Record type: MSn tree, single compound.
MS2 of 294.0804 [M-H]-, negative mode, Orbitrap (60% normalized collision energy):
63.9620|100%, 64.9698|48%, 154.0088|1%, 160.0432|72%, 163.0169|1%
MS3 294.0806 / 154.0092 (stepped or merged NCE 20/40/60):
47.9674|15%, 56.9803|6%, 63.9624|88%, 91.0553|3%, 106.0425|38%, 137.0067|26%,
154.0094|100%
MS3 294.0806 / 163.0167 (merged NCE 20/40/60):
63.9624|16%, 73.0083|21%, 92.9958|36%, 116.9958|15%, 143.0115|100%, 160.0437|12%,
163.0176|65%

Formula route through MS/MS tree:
C14H16NO4S-, minus C7H10NO2 gives C7H6O2S-
Which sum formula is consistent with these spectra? C14H17NO4S. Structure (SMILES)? Cc1ccc(S(=O)(=O)N2CC3CCC2C3)cc1C(=O)O.
